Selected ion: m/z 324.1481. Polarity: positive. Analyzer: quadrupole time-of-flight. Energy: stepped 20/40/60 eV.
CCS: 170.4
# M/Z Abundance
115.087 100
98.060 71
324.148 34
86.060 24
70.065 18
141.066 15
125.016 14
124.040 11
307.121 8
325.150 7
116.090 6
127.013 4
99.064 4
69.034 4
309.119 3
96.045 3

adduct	[M+H]+
neutral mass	323.1401
formula	C16H22ClN3O2
name	N1-[2-(2-chlorophenyl)-2-methylpropyl]pyrrolidine-1,3-dicarboxamide
smiles	CC(C)(CNC(=O)N1CCC(C(N)=O)C1)c1ccccc1Cl
